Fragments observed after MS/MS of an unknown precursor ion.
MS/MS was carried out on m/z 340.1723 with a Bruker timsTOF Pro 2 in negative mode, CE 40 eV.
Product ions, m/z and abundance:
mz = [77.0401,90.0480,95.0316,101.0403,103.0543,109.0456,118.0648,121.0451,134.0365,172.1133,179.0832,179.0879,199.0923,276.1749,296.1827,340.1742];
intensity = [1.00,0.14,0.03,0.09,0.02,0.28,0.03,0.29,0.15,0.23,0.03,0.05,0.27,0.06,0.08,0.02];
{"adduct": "[M-H]-", "neutral_mass": "341.1791", "precursor_ion": "C21H23FNO2-", "fragments": "121.0451 C8H6F-; 109.0456 C7H6F-; 77.0401 C6H5-", "formula": "C21H24FNO2", "rdbe": "10", "groups": "carboxylic acid, tertiary amine, benzene ring, aryl fluoride", "name": "4-({cyclopentyl[2-(3-fluorophenyl)ethyl]amino}methyl)benzoic acid", "smiles": "c1ccc(F)cc1CCN(Cc1ccc(C(=O)O)cc1)C1CCCC1"}
